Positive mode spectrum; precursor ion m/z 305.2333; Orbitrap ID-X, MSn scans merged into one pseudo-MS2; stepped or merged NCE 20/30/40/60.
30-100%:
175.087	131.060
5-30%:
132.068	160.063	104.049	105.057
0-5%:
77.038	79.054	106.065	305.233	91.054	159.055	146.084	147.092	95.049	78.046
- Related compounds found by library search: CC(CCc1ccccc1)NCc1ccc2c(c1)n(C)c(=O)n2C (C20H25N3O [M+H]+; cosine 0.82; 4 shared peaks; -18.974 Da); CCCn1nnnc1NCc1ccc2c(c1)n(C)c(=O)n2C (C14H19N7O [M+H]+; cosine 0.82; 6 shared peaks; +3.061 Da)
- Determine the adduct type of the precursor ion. [M+H]+
- Monoisotopic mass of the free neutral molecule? 304.2263
- Which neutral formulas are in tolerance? C17H36S2 (+0.6 ppm), C17H28N4O (-0.9 ppm), C16H32O5 (+3.4 ppm), C10H25FN10 (+4.1 ppm), C14H29FN4O2 (-4.7 ppm)
- Which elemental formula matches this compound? C17H28N4O
- Annotate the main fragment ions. 175.087 C10H11N2O+, 132.068 C8H8N2+, 131.060 C8H7N2+
- Which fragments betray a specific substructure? 91.054 = benzyl/tropylium; 77.038 = phenyl
- Structure, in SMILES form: CCN(CC)CCCNCc1ccc2c(c1)n(C)c(=O)n2C
